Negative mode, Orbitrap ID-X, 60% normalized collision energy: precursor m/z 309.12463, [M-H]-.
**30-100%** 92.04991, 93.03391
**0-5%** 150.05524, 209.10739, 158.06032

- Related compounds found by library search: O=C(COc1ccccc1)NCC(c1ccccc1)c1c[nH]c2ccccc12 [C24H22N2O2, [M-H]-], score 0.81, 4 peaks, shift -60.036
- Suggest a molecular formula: C18H18N2O3
- Precursor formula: C18H17N2O3-
- Which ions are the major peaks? 93.03391 C6H5O-, 92.04991 C6H6N-
- Structure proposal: O=C(COc1ccccc1)NC1CC(=O)N(c2ccccc2)C1
